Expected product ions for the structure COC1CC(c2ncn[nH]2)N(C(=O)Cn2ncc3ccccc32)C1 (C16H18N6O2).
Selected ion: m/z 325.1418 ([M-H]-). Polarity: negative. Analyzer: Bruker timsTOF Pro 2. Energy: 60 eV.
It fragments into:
30-100%	93.020 [C3HN4-] / 108.056 [C5H6N3-] / 133.052 [C6H5N4-] / 135.067 [C6H7N4-] / 167.093 [C7H11N4O-]
5-30%	68.025 [C2H2N3-] / 94.028 [C5H4NO-] / 94.040 [C4H4N3-] / 106.040 [C5H4N3-] / 109.051 [C4H5N4-] / 117.046 [C7H5N2-] / 118.040 [C6H4N3-]
Ion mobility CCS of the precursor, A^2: 189.3
